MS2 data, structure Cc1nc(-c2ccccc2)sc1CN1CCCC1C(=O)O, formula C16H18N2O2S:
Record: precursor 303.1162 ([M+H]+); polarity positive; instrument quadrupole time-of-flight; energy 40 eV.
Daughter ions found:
# LOW ABUNDANCE [up to 5%]
70.066 [C4H8N+] 104.050
# LESS ABUNDANT [5 to 30%]
85.011 100.077 [C5H10NO+] 128.071 [C6H10NO2+]
# ABUNDANT [over 30%]
176.054 [C10H10NS+] 188.054 [C11H10NS+]
Collision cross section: 171.7
